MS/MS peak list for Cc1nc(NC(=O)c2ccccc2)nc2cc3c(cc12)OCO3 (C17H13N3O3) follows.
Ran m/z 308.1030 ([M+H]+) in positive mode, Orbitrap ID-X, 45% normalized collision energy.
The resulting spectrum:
	[77.0384,5%] (C6H5+)
	[95.0490,5%]
	[105.0333,100%] (C7H5O+)
	[187.0503,10%] (C10H7N2O2+)
	[205.0609,70%]
	[290.0930,10%] (C17H12N3O2+)
	[308.1034,9%] (C17H14N3O3+)
